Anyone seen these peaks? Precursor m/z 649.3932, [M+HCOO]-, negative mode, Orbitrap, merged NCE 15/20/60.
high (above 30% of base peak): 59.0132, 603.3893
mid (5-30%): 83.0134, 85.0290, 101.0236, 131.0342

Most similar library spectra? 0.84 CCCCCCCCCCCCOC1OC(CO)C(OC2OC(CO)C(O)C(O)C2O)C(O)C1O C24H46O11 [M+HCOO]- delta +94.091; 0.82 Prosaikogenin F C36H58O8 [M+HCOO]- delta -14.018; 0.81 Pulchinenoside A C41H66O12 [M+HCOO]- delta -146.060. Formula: C35H56O8. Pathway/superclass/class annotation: Terpenoids > Triterpenoids. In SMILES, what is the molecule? CC1CCC2(C(=O)O)CCC3(C)C(=CCC4C5(C)CCC(OC6OCC(O)C(O)C6O)C(C)(C)C5CCC43C)C2C1(C)O. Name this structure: ziyuglycoside II. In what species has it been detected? Sanguisorba officinalis.
